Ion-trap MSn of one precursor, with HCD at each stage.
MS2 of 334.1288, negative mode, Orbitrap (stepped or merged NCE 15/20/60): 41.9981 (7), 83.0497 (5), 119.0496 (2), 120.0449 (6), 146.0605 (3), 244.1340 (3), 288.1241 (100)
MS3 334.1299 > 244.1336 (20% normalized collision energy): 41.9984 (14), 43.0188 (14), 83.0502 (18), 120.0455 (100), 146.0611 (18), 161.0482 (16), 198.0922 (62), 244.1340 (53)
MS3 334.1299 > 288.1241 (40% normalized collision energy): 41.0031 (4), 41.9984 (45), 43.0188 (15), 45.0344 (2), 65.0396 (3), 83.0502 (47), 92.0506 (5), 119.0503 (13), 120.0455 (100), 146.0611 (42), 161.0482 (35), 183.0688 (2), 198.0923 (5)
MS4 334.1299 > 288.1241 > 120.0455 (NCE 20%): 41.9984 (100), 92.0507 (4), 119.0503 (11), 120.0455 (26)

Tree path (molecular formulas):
C17H20NO6- -(C2H2O4)-> C15H18NO2-
C17H20NO6- -(CH2O2)-> C16H18NO4- -(C9H12O3)-> C7H6NO-
adduct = [M+HCOO]-
formula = C16H19NO4
smiles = CCOC1CC2(C1)CC2NC(=O)c1cccc(C(=O)O)c1
